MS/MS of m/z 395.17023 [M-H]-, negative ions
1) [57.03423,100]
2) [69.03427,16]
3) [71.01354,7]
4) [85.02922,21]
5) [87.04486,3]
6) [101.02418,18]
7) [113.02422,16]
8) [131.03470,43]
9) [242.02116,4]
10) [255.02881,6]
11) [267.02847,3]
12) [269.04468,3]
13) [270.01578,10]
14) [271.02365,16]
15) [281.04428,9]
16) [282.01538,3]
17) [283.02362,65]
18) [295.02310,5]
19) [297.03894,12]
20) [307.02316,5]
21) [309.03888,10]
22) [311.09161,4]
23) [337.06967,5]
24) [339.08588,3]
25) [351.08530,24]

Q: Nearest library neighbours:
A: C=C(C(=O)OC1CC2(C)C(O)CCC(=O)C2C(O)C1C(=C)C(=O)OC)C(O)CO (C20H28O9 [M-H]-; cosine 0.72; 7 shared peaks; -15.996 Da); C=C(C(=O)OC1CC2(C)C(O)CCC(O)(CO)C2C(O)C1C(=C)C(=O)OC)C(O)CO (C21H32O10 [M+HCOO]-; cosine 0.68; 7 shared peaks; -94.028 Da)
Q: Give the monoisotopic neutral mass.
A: 396.1784
Q: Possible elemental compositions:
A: C19H23F3N4O2 (+0.5 ppm), C14H26F6N4S (-1.8 ppm), C20H28O8 (-2.3 ppm), C13H28N6O6S (-4.0 ppm); 50 CHNOPSFCl formulas within 5 ppm
Q: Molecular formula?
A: C20H28O8
Q: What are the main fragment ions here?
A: 131.03470 C5H7O4-; 101.02418 C4H5O3-; 85.02922 C4H5O2-; 69.03427 C4H5O-; 57.03423 C3H5O-
Q: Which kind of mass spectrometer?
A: Orbitrap ID-X
Q: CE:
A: NCE 60
